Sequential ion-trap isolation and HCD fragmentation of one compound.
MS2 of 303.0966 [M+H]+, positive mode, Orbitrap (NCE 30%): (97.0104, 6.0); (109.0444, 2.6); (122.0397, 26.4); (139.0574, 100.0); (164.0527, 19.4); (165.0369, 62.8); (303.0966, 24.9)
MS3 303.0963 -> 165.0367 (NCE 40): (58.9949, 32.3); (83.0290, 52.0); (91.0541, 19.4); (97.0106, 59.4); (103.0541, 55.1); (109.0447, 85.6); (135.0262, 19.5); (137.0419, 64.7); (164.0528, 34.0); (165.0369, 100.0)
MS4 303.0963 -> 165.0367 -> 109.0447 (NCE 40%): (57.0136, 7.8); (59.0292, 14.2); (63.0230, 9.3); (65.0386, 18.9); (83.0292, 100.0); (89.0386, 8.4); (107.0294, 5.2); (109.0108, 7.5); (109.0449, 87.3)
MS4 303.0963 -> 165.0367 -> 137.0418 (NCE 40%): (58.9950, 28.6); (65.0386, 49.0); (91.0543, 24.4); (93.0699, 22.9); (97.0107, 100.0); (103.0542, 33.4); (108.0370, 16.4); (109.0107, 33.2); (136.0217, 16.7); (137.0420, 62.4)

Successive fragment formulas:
C16H16FN2OS+ -(C7H7FN2)-> C9H9OS+ -(CO)-> C8H9S+
Formula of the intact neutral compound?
C16H15FN2OS
Proposed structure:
O=C(NN=Cc1cccc(F)c1)c1csc2c1CCCC2
